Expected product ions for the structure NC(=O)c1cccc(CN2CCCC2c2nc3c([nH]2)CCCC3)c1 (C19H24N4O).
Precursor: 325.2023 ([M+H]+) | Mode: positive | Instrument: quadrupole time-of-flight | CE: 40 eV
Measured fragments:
m/z	intensidade	atribuição
92.050	2	C6H6N+
94.065	7	C6H8N+
106.065	4	C7H8N+
123.092	38	C7H11N2+
134.060	100	C8H8NO+
149.107	2	C9H13N2+
163.123	17	C10H15N2+
175.123	8	C11H15N2+
203.118	53	C12H15N2O+
